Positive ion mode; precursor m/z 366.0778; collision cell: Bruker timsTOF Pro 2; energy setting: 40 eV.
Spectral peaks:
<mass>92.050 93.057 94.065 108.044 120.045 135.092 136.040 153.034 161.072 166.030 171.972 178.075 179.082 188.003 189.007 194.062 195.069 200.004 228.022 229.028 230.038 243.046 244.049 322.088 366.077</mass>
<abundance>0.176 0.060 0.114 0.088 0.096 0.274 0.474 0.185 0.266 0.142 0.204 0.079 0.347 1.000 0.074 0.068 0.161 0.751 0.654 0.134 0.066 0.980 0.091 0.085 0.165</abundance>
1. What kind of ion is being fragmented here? [M+H]+
2. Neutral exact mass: 365.0698
3. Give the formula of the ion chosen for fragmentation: C17H18Cl2N3O2+
4. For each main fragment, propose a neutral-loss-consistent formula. 243.046 C11H13Cl2N2+, 200.004 C9H8Cl2N+, 188.003 C8H8Cl2N+, 179.082 C9H11N2O2+, 136.040 C7H6NO2+
5. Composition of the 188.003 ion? C8H8Cl2N+
6. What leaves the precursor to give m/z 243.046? C6H5NO2
7. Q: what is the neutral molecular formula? C17H17Cl2N3O2
8. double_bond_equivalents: 10
9. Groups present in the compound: carboxylic acid, tertiary amine, aniline nitrogen, benzene ring, pyridine, piperazine, aryl chloride
10. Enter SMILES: O=C(O)c1cccnc1CN1CCN(c2ccc(Cl)cc2Cl)CC1
